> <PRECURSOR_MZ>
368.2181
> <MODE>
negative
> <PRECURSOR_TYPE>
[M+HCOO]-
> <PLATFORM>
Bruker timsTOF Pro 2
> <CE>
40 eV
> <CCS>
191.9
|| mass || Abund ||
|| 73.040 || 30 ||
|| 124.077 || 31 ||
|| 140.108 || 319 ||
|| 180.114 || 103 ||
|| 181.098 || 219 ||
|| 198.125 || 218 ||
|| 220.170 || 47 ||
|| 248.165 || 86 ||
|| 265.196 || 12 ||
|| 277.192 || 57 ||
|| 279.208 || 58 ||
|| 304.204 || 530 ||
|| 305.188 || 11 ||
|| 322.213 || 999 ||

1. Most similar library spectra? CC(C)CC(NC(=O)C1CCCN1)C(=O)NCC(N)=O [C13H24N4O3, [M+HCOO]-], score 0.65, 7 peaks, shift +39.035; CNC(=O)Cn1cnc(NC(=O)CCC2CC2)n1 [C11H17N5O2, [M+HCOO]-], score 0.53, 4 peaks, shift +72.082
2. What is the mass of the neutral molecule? 323.2209
3. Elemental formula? C17H29N3O3
4. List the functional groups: amide
5. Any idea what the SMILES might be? NC(=O)CNC(=O)C1CCC(NC(=O)CC2CCCCC2)CC1
6. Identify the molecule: 2-{[4-(2-cyclohexylacetamido)cyclohexyl]formamido}acetamide
